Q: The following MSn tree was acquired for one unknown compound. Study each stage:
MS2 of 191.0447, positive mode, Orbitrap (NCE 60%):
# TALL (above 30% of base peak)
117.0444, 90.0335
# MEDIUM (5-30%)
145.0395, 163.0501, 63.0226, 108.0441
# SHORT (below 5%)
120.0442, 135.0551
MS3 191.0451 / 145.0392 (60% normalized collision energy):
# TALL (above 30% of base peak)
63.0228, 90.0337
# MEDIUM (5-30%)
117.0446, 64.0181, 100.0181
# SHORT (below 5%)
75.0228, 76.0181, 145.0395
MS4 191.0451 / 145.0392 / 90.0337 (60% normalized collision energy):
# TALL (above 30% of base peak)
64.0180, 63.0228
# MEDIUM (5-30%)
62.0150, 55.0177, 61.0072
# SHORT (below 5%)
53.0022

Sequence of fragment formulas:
C9H7N2O3+, minus CH2O2 gives C8H5N2O+, minus C2HNO gives C6H4N+
ADDUCT	[M+H]+
FORMULA	C9H6N2O3
SMILES	O=C(O)c1ccc2c(=O)[nH]ccc2n1
